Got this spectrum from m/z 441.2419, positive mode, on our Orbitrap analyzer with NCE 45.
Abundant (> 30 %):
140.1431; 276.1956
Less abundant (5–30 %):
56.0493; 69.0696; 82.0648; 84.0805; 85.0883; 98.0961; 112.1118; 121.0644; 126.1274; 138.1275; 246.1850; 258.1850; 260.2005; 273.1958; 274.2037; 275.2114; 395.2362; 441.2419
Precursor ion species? [M+H]+
Proposed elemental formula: C22H36N2O5S
What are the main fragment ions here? 276.1956 C17H26NO2+; 273.1958 C17H25N2O+; 260.2005 C17H26NO+; 140.1431 C9H18N+; 138.1275 C9H16N+; 112.1118 C7H14N+; 98.0961 C6H12N+; 84.0805 C5H10N+
Fragment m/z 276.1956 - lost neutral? C5H11NO3S
Substructure-indicative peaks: 84.0805 = tetrahydropyridinium (piperidine type)
Superclass/class: Amino acids, peptides, and analogues
SMILES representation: C(C)CCS(=O)(=O)NC(Cc1ccc(OCCCCC2CCNCC2)cc1)C(=O)O
Which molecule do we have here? tirofiban
